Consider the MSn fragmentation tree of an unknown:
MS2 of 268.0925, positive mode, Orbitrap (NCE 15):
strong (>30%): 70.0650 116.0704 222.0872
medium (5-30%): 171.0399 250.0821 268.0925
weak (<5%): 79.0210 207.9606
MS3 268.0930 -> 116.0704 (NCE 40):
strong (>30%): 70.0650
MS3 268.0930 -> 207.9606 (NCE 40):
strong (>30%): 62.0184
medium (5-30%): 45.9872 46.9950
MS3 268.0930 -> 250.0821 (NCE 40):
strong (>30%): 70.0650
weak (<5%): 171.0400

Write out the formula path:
C11H14N3O5+ -(C6H4N2O3)-> C5H10NO2+
C11H14N3O5+ -(H2O)-> C11H12N3O4+
Q: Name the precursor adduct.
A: [M+H]+
Q: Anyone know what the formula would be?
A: C11H13N3O5
Q: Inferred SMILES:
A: Cn1c(=O)[nH]cc(C(=O)N2CCCC2C(=O)O)c1=O
